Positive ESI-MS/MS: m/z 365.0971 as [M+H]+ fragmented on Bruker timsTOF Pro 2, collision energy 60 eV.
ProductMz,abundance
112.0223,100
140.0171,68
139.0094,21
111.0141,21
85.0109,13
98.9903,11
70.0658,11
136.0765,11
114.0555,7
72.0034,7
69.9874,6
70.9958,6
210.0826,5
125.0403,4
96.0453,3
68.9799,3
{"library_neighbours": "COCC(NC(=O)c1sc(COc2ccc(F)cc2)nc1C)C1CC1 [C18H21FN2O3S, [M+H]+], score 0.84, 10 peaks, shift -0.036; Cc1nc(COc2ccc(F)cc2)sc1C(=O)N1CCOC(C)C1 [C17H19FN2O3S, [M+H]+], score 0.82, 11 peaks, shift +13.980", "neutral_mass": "364.0893", "formula": "C17H17FN2O4S", "smiles": "Cc1nc(COc2ccc(F)cc2)sc1C(=O)N1CCCC1C(=O)O"}
